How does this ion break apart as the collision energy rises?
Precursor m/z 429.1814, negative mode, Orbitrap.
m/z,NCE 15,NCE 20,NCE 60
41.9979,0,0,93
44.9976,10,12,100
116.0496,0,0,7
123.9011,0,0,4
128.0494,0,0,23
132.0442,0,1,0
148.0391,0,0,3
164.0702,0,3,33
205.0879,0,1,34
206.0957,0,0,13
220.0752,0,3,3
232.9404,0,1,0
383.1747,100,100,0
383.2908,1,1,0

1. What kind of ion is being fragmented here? [M+HCOO]-
2. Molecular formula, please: C25H24N2O2
3. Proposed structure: CCOc1ccc(C(=O)NCC(c2ccccc2)c2c[nH]c3ccccc23)cc1
